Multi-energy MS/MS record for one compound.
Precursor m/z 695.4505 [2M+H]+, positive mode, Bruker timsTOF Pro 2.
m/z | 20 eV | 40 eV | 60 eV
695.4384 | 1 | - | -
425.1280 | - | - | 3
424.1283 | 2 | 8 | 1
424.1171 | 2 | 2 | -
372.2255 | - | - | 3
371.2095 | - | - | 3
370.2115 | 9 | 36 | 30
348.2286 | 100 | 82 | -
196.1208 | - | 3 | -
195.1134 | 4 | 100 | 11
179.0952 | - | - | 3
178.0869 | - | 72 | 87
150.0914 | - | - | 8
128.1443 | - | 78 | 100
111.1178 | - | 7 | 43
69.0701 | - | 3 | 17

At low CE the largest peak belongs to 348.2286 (C19H30N3O3+); by high CE, 128.1443 (C8H18N+) is largest.
What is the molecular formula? C19H29N3O3. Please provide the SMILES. COCC(=O)Nc1cccc(CNC(=O)NCC2CCC(C)CC2)c1.
